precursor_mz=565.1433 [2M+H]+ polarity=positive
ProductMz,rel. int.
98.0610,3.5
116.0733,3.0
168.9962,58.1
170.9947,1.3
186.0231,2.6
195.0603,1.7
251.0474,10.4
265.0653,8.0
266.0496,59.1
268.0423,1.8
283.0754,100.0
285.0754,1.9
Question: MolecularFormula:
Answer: C12H14N2O4S
Question: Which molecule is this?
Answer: methyl 5-[(6-oxopiperidin-3-yl)carbamoyl]thiophene-2-carboxylate
Question: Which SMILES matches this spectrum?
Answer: C1NC(=O)CCC1NC(=O)c1ccc(C(=O)OC)s1
Question: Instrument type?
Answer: Bruker timsTOF Pro 2
Question: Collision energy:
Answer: 40 eV
Question: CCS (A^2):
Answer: 212.4
